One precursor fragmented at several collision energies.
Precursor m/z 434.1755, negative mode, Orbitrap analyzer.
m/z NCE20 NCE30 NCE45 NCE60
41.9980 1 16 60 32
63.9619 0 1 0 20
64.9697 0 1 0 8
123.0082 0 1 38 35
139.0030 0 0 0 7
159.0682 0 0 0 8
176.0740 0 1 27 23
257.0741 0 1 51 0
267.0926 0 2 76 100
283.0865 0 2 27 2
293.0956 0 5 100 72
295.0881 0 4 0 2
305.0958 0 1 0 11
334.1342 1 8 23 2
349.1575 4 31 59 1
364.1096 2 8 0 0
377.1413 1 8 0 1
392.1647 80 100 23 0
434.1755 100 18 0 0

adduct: [M-H]-
fragments: 392.1647 C19H26N3O4S-, 349.1575 C18H25N2O3S-, 334.1342 C17H22N2O3S-, 305.0958 C15H17N2O3S-, 293.0956 C14H17N2O3S-, 63.9619 O2S-, 41.9980 CNO-
formula: C21H29N3O5S
name: N-{4-[3-(CYCLOHEPTYLSULFAMOYL)-4-METHOXYPHENYL]-3-ETHYL-1,2-OXAZOL-5-YL}ACETAMIDE
smiles: CCc1noc(NC(C)=O)c1-c1ccc(OC)c(S(=O)(=O)NC2CCCCCC2)c1
